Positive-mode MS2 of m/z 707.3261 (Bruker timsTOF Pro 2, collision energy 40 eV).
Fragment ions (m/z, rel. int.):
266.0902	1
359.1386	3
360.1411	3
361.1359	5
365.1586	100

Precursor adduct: [2M+Na]+. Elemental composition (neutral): C18H22N4O3. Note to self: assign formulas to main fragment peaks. 365.1586 C18H22N4NaO3+. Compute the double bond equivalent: 10. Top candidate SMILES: CC(=O)NC(C)(C)c1noc(C2CCCN2C(=O)c2ccccc2)n1.
